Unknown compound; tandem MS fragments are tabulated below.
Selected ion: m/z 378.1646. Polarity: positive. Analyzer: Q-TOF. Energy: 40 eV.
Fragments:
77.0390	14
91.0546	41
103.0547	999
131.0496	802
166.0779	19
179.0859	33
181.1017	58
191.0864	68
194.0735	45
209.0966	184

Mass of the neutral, [M+H]+ basis: 378.1646 - 1.0073 = 377.1573 Da
Within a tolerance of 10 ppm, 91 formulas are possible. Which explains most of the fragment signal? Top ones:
C11H20FN9O5 +0.5 ppm, 100%
C17H18F3N7 -0.7 ppm, 100%
C12H24N7O5P -0.9 ppm, 100%
C22H23N3OS +3.0 ppm, 100%
C14H19N9O4 +3.5 ppm, 100%
While C22H23N3OS and C17H18F3N7 explain an equal share of the peaks, the assignment goes to C22H23N3OS (+3.0 ppm, RDBE 13).
Diagnostic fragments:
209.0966 C15H13O+, loss of C7H11N3S
191.0864 C15H11+, loss of C7H13N3OS
181.1017 C14H13+, loss of C8H11N3OS
131.0496 C9H7O+, loss of C13H17N3S
103.0547 C8H7+, loss of C14H17N3OS
Which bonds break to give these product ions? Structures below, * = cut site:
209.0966 *C(=O)c1ccccc1CCc1ccccc1
181.1017 *c1ccccc1CCc1ccccc1
131.0496 *CCc1ccccc1C(*)=O
103.0547 *CCc1ccccc1
Hit: 1-[2-(2-phenylethyl)benzoyl]-4-(1,3-thiazol-2-yl)piperazine, C22H23N3OS, O=C(c1ccccc1CCc1ccccc1)N1CCN(c2nccs2)CC1
